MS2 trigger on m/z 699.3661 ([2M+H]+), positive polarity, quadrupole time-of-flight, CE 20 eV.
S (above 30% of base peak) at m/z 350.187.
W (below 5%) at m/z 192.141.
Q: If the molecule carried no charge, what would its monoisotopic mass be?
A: 349.1790
Q: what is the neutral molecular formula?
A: C21H23N3O2
Q: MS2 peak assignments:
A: 350.187 C21H24N3O2+
Q: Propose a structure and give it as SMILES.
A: c12ccc(OC)cc1CC(C)N(C(=O)Cc1c[nH]c3ncccc13)C2C
